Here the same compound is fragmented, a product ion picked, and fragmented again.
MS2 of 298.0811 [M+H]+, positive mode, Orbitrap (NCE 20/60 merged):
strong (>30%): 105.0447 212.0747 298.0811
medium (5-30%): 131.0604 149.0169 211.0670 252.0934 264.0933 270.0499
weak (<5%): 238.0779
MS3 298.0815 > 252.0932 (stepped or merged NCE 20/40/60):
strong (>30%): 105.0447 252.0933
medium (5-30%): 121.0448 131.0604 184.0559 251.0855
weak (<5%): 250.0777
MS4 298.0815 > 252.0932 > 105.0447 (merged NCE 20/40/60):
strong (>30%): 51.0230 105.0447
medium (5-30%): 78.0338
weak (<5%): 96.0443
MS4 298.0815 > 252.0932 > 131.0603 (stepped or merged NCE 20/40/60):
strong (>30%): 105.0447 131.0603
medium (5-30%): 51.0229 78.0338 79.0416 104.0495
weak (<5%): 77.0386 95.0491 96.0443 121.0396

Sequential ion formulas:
C16H13FN3S+ -(CH2S)-> C15H11FN3+
1. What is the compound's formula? C16H12FN3S
2. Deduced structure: Fc1ccc(-c2nc3n(c2-c2ccncc2)CCS3)cc1
